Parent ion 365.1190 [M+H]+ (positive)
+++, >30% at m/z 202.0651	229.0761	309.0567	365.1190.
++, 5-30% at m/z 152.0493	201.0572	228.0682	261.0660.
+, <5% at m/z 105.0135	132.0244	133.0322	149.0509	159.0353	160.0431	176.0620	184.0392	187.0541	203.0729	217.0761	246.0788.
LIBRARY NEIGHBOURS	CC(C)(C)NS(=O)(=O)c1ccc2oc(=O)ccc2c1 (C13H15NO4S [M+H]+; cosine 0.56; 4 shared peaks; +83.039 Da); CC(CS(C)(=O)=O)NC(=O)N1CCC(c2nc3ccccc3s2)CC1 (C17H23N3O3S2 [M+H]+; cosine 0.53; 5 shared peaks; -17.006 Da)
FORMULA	C15H17FN6O2S
FRAGMENTS	309.0567 C11H10FN6O2S+; 228.0682 C11H7FN5+
RDBE	10
SMILES	CC(C)(C)NS(=O)(=O)c1cncc(-c2cc(F)c3nc(N)nn3c2)c1
INSTRUMENT	Orbitrap ID-X, MSn scans merged into one pseudo-MS2
COLLISION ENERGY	NCE 20/40/45/60 merged
